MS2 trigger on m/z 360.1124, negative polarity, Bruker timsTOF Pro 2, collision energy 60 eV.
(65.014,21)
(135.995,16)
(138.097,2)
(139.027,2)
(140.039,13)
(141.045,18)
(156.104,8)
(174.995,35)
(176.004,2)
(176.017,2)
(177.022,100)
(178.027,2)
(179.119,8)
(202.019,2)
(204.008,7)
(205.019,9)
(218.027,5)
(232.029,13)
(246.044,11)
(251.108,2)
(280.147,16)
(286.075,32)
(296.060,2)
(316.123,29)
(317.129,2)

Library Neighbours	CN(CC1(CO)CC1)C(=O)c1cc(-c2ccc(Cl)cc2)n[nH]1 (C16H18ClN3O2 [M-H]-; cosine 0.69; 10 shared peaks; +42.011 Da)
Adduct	[M-H]-
Neutral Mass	361.1193
Candidate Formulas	C18H20ClN3O3 (+1.0 ppm), C13H23ClF3N3OS (-1.6 ppm), C12H21ClN7O2P (+3.8 ppm), C18H19NO7 (+9.8 ppm); 88 CHNOPSFCl formulas within 10 ppm
Formula	C18H20ClN3O3
Precursor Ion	C18H19ClN3O3-
Fragments	316.123 C17H19ClN3O-; 286.075 C15H13ClN3O-; 280.147 C17H18N3O-; 232.029 C11H7ClN3O-; 177.022 C9H6ClN2-; 141.045 C9H5N2-; 140.039 C9H4N2-; 65.014 C3HN2-
Smiles	O=C(O)CCC1CCCN(C(=O)c2cc(-c3ccc(Cl)cc3)[nH]n2)C1
